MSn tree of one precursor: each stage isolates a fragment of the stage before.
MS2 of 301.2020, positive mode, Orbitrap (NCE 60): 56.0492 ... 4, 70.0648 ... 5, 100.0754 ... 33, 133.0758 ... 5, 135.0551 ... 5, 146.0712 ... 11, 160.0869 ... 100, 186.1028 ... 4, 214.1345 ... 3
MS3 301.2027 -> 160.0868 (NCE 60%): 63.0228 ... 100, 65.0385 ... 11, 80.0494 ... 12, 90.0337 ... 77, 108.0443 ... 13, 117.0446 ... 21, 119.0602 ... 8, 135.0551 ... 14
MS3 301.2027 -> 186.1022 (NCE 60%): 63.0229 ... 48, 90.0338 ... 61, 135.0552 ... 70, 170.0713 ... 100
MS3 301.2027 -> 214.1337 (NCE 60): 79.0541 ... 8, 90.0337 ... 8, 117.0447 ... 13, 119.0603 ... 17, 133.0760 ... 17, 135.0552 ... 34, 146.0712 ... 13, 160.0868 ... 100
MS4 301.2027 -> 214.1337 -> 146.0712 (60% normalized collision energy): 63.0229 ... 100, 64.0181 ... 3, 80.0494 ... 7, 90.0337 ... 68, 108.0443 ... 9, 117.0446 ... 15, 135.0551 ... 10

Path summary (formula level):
C17H25N4O+ -(C8H15NO)-> C9H10N3+
C17H25N4O+ -(C6H13NO)-> C11H12N3+
C17H25N4O+ -(C4H9NO)-> C13H16N3+ -(C5H8)-> C8H8N3+
{"adduct": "[M+H]+", "formula": "C17H24N4O", "smiles": "N1(CC2CCCN(c3ccc(C#N)c(C)n3)C2)CCOCC1"}
